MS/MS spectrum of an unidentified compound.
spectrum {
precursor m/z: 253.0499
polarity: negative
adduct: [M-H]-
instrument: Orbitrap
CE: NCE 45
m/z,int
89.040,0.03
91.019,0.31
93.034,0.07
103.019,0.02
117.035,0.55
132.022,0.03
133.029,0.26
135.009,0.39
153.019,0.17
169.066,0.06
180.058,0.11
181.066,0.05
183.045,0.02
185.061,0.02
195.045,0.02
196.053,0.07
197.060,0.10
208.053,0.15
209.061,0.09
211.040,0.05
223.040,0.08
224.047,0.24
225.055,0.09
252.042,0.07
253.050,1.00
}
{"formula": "C15H10O4", "name": "Hispidol", "smiles": "O=C1C(=Cc2ccc(O)cc2)Oc2cc(O)ccc21"}
